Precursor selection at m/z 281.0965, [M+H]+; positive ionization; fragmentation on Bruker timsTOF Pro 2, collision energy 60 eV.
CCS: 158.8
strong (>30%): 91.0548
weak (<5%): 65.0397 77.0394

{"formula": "C13H16N2O3S", "smiles": "O=S(=O)(Cc1ccccc1)Nc1cc(C(C)C)on1"}
